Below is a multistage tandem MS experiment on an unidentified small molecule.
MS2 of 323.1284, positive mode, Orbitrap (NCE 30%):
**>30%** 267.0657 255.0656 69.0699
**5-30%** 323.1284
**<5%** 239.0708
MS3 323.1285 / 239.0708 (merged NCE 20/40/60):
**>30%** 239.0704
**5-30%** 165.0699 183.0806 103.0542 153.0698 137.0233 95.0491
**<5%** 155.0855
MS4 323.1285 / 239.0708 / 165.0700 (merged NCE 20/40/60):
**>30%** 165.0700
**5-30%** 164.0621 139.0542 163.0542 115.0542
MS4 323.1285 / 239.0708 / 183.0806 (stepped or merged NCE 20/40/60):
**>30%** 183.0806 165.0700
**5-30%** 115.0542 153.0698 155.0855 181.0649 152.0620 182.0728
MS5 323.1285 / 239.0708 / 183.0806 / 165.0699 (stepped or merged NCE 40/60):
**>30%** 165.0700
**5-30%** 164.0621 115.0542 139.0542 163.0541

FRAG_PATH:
C20H19O4+, minus C5H8O gives C15H11O3+, minus C2O2 gives C13H11O+, minus H2O gives C13H9+
adduct: [M+H]+
formula: C20H18O4
smiles: CC(C)=CCc1cc(-c2coc3cc(O)ccc3c2=O)ccc1O
name: Neobavaisoflavone
